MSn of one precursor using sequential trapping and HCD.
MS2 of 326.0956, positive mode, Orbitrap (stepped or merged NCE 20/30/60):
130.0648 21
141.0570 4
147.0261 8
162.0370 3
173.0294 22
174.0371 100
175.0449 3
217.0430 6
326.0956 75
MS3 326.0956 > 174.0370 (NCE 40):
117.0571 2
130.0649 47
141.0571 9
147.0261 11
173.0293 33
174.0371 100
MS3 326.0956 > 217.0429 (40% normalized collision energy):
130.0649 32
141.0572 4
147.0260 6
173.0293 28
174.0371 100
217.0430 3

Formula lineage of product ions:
C17H16N3O2S+ -(C7H8N2O2)-> C10H8NS+
C17H16N3O2S+ -(C6H7NO)-> C11H9N2OS+
Which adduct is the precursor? [M+H]+. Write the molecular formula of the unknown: C17H15N3O2S. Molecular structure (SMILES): O=C(NCc1cccnc1-c1cccs1)c1cc(C2CC2)on1.
